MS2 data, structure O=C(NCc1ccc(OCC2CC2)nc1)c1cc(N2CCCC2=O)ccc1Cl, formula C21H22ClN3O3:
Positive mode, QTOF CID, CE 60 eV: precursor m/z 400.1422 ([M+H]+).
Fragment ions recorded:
Large (> 30 %)	108.0449 [C6H6NO+] 194.0375 [C10H9ClNO+] 222.0324 [C11H9ClNO2+]
Medium (5–30 %)	80.0504 [C5H6N+] 96.0450 [C5H6NO+] 115.0547 130.0658 [C9H8N+] 166.0060 [C8H5ClNO+]
CCS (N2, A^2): 193.8
